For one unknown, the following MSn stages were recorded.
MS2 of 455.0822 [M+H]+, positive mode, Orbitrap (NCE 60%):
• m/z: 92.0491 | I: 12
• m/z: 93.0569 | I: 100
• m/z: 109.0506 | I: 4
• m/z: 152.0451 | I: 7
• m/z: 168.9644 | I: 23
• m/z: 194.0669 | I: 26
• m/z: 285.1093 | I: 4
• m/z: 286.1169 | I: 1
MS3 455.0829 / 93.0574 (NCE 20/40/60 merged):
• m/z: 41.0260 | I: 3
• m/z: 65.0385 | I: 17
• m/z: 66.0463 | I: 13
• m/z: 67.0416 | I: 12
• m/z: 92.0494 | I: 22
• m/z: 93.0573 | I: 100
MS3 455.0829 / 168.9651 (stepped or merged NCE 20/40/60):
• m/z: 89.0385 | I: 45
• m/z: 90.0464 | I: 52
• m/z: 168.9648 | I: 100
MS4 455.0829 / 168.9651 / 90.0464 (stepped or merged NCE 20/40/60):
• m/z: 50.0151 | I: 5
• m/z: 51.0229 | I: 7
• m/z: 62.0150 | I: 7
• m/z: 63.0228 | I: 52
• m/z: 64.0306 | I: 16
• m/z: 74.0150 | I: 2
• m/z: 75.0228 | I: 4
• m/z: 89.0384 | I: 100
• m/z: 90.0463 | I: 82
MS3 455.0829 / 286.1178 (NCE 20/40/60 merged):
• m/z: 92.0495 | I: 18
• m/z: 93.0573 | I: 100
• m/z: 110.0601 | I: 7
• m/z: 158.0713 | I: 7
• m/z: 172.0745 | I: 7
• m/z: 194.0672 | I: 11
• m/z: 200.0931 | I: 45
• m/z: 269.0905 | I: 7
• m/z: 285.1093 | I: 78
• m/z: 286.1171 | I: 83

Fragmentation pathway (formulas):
C20H20BrN6O2+, minus C14H13BrN5O2 gives C6H7N+
C20H20BrN6O2+, minus C13H14N6O2 gives C7H6Br+, minus Br gives C7H6+
C20H20BrN6O2+, minus C7H6Br gives C13H14N6O2+
1. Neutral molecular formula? C20H19BrN6O2
2. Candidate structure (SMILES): Cn1c(=O)c2c(nc(NCc3cccnc3)n2Cc2cccc(Br)c2)n(C)c1=O
3. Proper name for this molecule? 7-[(3-bromophenyl)methyl]-1,3-dimethyl-8-(3-pyridinylmethylamino)purine-2,6-dione
